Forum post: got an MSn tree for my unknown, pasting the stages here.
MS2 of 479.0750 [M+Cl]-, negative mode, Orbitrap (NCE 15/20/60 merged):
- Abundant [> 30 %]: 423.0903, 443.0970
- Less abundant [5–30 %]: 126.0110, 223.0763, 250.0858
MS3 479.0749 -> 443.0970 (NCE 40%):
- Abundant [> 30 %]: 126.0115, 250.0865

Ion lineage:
C23H19Cl2F2N2O3- -(ClH)-> C23H18ClF2N2O3-
Suggest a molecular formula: C23H19ClF2N2O3
Chemical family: Benzoyl derivatives
Translate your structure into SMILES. O=C(Nc1ccc(Cl)cc1)C1CN(C(=O)c2cccc(-c3ccco3)c2)CC(F)(F)C1
